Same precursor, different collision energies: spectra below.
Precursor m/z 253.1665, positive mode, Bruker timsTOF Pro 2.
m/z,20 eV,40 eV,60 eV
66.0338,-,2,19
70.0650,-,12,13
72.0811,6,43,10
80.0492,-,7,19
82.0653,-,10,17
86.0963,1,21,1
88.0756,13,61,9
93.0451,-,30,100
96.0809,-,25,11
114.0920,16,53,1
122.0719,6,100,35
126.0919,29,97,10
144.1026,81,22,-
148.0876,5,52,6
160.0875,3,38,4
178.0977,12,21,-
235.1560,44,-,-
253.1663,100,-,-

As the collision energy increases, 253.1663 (C12H21N4O2+) gives way to 93.0451 (C5H5N2+) as the dominant ion.
Q: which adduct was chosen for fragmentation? [M+H]+
What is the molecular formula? C12H20N4O2
Which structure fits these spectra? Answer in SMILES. Cc1ccnc(NCC2(CO)COCCN2C)n1
